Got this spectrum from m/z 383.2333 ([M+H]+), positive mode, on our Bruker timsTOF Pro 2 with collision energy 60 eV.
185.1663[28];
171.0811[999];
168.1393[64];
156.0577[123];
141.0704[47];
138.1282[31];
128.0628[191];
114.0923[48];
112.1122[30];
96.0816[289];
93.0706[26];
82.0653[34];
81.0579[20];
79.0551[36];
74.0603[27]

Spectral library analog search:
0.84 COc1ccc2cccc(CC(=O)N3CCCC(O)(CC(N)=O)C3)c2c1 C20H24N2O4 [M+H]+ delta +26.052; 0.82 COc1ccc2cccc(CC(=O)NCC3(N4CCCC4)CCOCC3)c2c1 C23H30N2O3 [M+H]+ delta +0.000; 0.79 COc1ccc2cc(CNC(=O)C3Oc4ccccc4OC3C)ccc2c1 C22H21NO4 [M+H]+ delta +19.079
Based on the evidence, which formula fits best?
C23H30N2O3
Top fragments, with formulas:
171.0811 C12H11O+; 168.1393 C10H18NO+; 156.0577 C11H8O+; 128.0628 C10H8+; 96.0816 C6H10N+
Please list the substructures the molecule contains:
amide; methoxy; primary amine; benzene ring; piperidine
Resolved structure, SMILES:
COc1ccc2cccc(CC(=O)N3CCC(C4CC(N)CCO4)CC3)c2c1
